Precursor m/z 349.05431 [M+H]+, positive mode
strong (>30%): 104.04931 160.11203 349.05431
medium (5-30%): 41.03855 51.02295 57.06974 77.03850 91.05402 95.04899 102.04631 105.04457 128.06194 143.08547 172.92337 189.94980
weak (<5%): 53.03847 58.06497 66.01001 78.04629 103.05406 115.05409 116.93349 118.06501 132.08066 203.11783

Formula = C16H17BrN2O2
Precursor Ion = C16H18BrN2O2+
Diagnostic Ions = 77.03850 = phenyl; 57.06974 = butyl cation
Rdbe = 9
Smiles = CCCCC(=NNC(=O)c1ccc(Br)o1)c1ccccc1
Instrument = Orbitrap ID-X, MSn scans merged into one pseudo-MS2
Collision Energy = merged NCE 20/30/40/60
